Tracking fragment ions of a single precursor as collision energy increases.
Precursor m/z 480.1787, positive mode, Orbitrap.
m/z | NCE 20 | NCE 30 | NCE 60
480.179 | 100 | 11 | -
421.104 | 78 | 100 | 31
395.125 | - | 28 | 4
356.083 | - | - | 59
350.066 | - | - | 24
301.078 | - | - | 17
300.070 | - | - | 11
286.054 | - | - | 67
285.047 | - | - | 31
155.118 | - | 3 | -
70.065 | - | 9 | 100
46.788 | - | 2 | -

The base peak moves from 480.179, C23H26ClF3N5O+, at the lowest energy to 70.065, C4H8N+, at the highest.
- Adduct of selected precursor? [M+H]+
- Neutral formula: C23H25ClF3N5O
- Compound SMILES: C1CC(N=C2Nc3cc(F)ccc3N(CC(F)F)c3ccc(Cl)cc32)CN1C(=O)NC(C)C
- Exam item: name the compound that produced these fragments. NVS-PAK1-1
